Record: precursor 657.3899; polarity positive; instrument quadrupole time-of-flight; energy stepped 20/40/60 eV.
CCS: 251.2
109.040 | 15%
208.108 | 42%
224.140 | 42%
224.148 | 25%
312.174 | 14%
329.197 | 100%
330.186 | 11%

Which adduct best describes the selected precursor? [2M+H]+
Neutral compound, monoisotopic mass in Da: 328.1899
Anyone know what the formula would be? C18H24N4O2
Formula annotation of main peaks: 329.197 C18H25N4O2+, 224.140 C11H18N3O2+, 208.108 C10H14N3O2+, 109.040 C5H5N2O+
Structure, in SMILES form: Cn1cc(C2(C)CN(C(=O)CC(N)c3ccccc3)CCO2)cn1
